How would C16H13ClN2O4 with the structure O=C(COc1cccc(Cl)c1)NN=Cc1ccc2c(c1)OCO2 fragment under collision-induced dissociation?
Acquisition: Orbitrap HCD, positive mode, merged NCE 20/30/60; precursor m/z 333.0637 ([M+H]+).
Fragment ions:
strong (>30%): 148.039 [C8H6NO2+] 149.047 163.050 [C8H7N2O2+] 177.066 [C9H9N2O2+] 205.061 [C10H9N2O3+] 333.063 [C16H14ClN2O4+]
medium (5-30%): 65.038 [C5H5+] 104.049 [C7H6N+] 105.044 [C6H5N2+] 121.028 [C7H5O2+] 133.039 [C7H5N2O+] 135.044 [C8H7O2+] 139.039 141.010 [C7H6ClO+] 149.034 [C7H5N2O2+] 162.055 [C9H8NO2+] 165.066 [C8H9N2O2+] 175.039 206.069 [C10H10N2O3+] 315.053 [C16H12ClN2O3+]
